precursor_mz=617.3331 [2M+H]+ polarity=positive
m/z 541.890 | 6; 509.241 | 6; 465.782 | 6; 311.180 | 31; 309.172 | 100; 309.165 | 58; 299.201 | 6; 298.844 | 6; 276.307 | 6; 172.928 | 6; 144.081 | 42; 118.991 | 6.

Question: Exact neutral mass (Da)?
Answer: 308.1637
Question: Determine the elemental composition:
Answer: C18H20N4O
Question: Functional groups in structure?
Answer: amide; benzene ring; indole; imidazole
Question: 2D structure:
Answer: Cc1cc2cc(CNC(=O)C3CCn4cncc4C3)ccc2[nH]1
Question: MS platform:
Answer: Bruker timsTOF Pro 2
Question: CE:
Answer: 60 eV
Question: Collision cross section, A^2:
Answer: 245.1
